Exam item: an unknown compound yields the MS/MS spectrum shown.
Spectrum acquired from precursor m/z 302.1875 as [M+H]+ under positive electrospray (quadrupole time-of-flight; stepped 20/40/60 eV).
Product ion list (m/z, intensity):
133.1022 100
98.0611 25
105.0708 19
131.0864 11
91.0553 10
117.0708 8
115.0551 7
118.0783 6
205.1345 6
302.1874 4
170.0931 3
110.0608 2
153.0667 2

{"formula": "C17H23N3O2", "smiles": "Cc1cc(C)cc(C(C)NC(=O)NCc2c(C)noc2C)c1"}
